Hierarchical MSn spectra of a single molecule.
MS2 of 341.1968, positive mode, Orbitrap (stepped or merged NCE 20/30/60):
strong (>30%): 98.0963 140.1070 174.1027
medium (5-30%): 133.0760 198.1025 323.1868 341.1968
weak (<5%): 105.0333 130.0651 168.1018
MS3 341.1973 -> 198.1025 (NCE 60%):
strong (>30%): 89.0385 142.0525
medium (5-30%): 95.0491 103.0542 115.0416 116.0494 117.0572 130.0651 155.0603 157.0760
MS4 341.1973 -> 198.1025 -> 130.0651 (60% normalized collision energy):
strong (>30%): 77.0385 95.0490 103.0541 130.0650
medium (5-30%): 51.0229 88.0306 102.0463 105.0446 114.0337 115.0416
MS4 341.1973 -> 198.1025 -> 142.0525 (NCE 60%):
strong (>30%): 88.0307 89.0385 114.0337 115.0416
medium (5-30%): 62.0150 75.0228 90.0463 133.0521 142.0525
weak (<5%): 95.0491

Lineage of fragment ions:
C19H25N4O2+ -(C7H13NO2)-> C12H12N3+ -(C3H4N2)-> C9H8N+
C19H25N4O2+ -(C7H13NO2)-> C12H12N3+ -(C3H6N)-> C9H6N2+
Adduct: [M+H]+
Formula: C19H24N4O2
Smiles: Cc1cc(NC(=O)C2(NC(C)=O)CCCCC2)nn1-c1ccccc1
